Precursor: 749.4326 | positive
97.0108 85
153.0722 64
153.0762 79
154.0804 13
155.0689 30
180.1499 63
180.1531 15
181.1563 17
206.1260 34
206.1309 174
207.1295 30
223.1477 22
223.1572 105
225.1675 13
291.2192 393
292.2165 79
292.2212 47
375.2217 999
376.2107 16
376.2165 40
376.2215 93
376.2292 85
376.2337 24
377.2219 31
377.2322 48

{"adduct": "[2M+H]+", "formula": "C20H30N4OS", "fragments": "375.2217 C20H31N4OS+, 291.2192 C16H27N4O+, 180.1499 C10H18N3+, 153.0722 C9H13S+, 97.0108 C5H5S+", "smiles": "CC(C)CC(NC(=O)N1Cc2cnn(C)c2CC(C)(C)C1)c1cccs1", "instrument": "Bruker timsTOF Pro 2", "collision_energy": "40 eV", "ccs": "280.2"}
